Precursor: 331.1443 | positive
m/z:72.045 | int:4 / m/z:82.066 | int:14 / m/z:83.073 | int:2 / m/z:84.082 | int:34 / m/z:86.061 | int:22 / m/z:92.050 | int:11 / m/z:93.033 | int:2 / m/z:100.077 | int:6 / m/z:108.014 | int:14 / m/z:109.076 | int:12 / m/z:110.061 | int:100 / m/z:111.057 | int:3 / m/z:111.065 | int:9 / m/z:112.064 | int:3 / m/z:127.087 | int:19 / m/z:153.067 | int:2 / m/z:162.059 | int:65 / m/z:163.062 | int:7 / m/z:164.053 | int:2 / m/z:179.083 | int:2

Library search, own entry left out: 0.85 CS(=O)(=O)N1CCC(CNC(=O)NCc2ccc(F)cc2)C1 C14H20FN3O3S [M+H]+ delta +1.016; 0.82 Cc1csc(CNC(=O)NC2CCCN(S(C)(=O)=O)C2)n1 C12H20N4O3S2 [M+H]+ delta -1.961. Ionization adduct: [M+H]+. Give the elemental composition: C13H22N4O4S. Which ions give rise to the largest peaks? 162.059 C6H12NO2S+, 110.061 C6H8NO+, 84.082 C5H10N+. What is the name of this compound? 3-(3-ethyl-5-methyl-1,2-oxazol-4-yl)-1-(1-methanesulfonylpiperidin-3-yl)urea. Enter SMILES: CCc1noc(C)c1NC(=O)NC1CCCN(S(C)(=O)=O)C1. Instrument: Bruker timsTOF Pro 2. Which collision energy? 40 eV. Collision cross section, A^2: 173.4.
